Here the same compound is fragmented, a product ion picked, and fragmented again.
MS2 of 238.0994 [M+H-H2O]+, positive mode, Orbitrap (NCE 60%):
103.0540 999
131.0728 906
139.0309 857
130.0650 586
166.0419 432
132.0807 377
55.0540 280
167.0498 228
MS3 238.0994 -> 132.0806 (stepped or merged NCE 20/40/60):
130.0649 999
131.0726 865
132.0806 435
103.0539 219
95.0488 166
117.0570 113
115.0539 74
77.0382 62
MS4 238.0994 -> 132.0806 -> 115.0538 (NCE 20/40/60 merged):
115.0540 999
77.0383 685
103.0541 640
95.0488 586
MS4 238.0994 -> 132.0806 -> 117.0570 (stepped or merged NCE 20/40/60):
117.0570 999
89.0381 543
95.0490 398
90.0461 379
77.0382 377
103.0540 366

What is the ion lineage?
C13H17ClNO+ -(C4H7ClO)-> C9H10N+ -(H3N)-> C9H7+
C13H17ClNO+ -(C4H7ClO)-> C9H10N+ -(CH3)-> C8H7N+
1. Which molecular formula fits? C13H18ClNO2
2. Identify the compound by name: Radafaxine
3. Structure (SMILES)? CC1NC(C)(C)COC1(O)c1cccc(Cl)c1
